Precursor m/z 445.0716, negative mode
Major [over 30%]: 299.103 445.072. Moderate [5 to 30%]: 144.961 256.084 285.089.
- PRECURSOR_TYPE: [M-H]-
- Neutral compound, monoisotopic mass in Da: 446.0800
- Which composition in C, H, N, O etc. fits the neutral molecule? C22H20Cl2N2O4
- Unsaturation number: 13
- What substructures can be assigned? amide, imide, methoxy, benzene ring, aryl chloride
- Which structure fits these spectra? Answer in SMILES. COc1ccc(N2C(=O)C3CCCCC3C2=O)cc1NC(=O)c1ccc(Cl)cc1Cl
- MS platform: Orbitrap ID-X
- CE: NCE 20/45/60 merged
